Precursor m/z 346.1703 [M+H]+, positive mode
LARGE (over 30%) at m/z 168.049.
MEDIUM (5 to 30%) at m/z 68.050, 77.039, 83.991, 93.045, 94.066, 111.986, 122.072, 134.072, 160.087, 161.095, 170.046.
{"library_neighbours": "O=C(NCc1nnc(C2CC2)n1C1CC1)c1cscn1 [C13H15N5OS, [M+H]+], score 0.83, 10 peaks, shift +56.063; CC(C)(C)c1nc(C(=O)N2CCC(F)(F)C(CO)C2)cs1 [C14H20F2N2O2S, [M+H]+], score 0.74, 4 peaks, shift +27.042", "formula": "C17H23N5OS", "groups": "amide; thiazole", "name": "2-tert-butyl-N-[(4,5-dicyclopropyl-4H-1,2,4-triazol-3-yl)methyl]-1,3-thiazole-4-carboxamide", "smiles": "CC(C)(C)c1nc(C(=O)NCc2nnc(C3CC3)n2C2CC2)cs1", "instrument": "Bruker timsTOF Pro 2", "collision_energy": "60 eV", "ccs": "190.9"}
